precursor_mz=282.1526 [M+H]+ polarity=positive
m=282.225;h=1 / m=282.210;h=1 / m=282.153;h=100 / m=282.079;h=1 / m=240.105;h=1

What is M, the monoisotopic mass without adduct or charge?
281.1449
Formula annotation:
C15H23NO2S
Number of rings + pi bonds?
5
Instrument:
Orbitrap ID-X
Which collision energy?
20% (normalized)
